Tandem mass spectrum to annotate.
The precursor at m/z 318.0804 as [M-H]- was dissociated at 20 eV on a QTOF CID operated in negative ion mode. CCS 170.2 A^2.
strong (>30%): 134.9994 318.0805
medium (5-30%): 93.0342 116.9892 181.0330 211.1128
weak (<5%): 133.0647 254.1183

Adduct [M-H]- -> M = 318.0804 + 1.0073 = 319.0877 Da
Accurate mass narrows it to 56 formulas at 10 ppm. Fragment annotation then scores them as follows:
C16H17NO4S -0.5 ppm, 99%
C10H18N5O3PS +2.8 ppm, 93%
C9H14FN7O3S +4.4 ppm, 91%
Fragment-based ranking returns C16H17NO4S; error = -0.5 ppm, RDBE = 9.
My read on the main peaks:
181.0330 C9H9O2S-, loss of C7H7NO2
134.9994 C3H5NO3S-, loss of C13H11O
116.9892 C3H3NO2S-, loss of C13H13O2
93.0342 C6H5O-, loss of C10H11NO3S
Solution: 2-[(2-phenoxyphenyl)methanesulfonyl]propanamide (C16H17NO4S), SMILES CC(C(N)=O)S(=O)(=O)Cc1ccccc1Oc1ccccc1.
